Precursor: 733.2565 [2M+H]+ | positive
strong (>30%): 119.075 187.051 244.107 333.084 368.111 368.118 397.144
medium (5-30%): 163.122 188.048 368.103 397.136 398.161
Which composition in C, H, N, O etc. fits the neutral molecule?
C17H22N2O5S
Hydrogen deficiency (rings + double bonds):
8
Which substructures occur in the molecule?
amide; sulfonamide; benzene ring; furan
Which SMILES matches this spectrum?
CCCOc1ccc(CNC(=O)c2coc(S(=O)(=O)NC)c2)c(C)c1
Name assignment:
N-[(2-methyl-4-propoxyphenyl)methyl]-5-(methylsulfamoyl)furan-3-carboxamide
MS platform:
Bruker timsTOF Pro 2
Energy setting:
stepped 20/40/60 eV
Collision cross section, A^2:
260.4
